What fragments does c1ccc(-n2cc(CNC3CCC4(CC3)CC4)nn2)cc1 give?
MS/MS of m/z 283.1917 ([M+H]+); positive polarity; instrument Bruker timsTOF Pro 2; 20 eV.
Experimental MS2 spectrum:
**STRONG [over 30%]** 162.129, 175.099, 283.193
**MEDIUM [5 to 30%]** 94.066, 95.086, 109.102, 130.066, 134.097
Collision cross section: 175.1
